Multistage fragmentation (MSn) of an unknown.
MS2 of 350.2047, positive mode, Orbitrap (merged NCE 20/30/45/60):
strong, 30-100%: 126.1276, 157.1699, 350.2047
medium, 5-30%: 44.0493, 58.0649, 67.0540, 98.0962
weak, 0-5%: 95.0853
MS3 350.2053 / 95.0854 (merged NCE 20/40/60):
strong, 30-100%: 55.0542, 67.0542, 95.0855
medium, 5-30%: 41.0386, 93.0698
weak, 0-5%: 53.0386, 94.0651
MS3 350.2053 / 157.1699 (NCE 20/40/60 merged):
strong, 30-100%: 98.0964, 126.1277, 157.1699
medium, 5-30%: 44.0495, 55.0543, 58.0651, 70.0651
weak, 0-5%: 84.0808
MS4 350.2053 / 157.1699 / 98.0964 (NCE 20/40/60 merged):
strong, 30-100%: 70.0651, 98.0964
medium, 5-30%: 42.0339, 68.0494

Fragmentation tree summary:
C16H27F3N3O2+, minus C9H16F3N3O2 gives C7H11+
C16H27F3N3O2+, minus C7H6F3NO2 gives C9H21N2+, minus C3H9N gives C6H12N+
{"adduct": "[M+H]+", "formula": "C16H26F3N3O2", "smiles": "CN(CCC1CCCCN1C)C(=O)C1CCC(C(F)(F)F)NC1=O"}
